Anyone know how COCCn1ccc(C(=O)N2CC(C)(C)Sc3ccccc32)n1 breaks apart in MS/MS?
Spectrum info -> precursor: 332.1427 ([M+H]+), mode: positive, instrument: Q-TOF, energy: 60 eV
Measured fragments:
s (> 30 %):
95.024 [C4H3N2O+]	153.066 [C7H9N2O2+]
m (5–30 %):
93.045 [C5H5N2+]	109.040 [C5H5N2O+]	121.040 [C6H5N2O+]
Ion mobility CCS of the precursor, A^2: 176.2
